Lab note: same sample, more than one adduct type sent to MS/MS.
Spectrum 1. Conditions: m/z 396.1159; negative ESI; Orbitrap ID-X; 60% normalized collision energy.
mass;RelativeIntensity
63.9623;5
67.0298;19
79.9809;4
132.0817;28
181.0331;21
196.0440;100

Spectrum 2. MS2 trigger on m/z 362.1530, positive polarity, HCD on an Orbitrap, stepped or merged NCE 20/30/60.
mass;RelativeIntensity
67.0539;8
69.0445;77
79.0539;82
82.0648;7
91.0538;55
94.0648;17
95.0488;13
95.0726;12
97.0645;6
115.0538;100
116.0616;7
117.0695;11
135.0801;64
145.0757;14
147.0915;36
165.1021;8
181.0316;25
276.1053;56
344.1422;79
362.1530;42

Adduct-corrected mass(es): 361.1465 from 396.1159 as [M+Cl]-; 361.1457 from 362.1530 as [M+H]+.
Molecular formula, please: C18H23N3O3S
Assign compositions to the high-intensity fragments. from the [M+Cl]- precursor, 196.0440 C9H10NO2S-; 181.0331 C9H9O2S-; 132.0817 C9H10N-; 67.0298 C3H3N2-; 63.9623 O2S-
Any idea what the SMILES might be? C1CC1c1cccc(S(=O)(=O)NC2CC(Cn3cccn3)CC2O)c1
